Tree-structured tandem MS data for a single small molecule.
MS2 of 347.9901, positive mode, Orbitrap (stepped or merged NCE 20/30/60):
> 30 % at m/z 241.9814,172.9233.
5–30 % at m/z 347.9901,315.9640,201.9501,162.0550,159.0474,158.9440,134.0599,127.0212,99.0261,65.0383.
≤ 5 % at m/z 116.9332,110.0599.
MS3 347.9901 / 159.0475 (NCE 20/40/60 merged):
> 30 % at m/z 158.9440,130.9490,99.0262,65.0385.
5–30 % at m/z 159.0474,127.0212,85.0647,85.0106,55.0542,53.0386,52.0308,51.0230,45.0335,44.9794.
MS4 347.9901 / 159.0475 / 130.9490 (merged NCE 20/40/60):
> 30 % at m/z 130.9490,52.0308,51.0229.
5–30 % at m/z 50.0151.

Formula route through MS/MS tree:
C12H15BrNO4S+, minus C5H4BrNO2 gives C7H11O2S+
1. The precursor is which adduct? [M+H]+
2. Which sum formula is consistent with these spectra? C12H14BrNO4S
3. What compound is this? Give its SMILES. COC(=O)CSC1CCN(C(=O)c2ccc(Br)o2)C1
